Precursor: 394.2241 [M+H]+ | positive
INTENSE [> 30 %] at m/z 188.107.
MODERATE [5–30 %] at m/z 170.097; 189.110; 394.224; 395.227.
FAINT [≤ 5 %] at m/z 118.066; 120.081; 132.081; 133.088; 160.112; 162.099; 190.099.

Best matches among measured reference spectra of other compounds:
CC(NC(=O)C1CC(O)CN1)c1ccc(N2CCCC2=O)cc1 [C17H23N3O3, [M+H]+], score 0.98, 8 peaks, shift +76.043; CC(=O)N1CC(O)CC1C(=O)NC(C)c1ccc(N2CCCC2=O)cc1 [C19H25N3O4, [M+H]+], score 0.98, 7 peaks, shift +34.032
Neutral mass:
393.2165
Formulas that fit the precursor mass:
C22H27N5O2 (+0.9 ppm), C22H35NOS2 (+2.1 ppm), C19H28F5N3 (-8.9 ppm), C27H27N3 (-9.3 ppm); 45 CHNOPSFCl formulas within 10 ppm
What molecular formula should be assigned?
C22H27N5O2
Note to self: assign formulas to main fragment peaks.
188.107 C12H14NO+; 170.097 C12H12N+; 120.081 C8H10N+
Sum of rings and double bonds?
12
Give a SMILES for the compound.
CC(NC(=O)C1CCN(c2cnccn2)CC1)c1ccc(N2CCCC2=O)cc1
Which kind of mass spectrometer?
Bruker timsTOF Pro 2
Which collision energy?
20/40/60 eV combined
Collision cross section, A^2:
188.4
